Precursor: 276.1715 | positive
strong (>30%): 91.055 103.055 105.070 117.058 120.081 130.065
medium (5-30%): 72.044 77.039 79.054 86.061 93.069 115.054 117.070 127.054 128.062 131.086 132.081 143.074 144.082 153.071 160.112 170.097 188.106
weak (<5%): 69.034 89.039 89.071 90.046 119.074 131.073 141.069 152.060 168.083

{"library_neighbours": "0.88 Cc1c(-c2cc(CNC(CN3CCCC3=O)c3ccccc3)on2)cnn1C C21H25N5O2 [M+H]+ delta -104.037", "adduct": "[M+H]+", "formula": "C15H21N3O2", "fragments": "130.065 C9H8N+, 120.081 C8H10N+, 117.058 C8H7N+, 115.054 C9H7+, 105.070 C8H9+, 103.055 C8H7+, 91.055 C7H7+, 77.039 C6H5+", "groups": "lactam, urea, benzene ring", "smiles": "c1ccc(C(CN2CCCC2=O)NC(=O)N(C)C)cc1", "instrument": "Bruker timsTOF Pro 2", "collision_energy": "60 eV", "ccs": "163.2"}
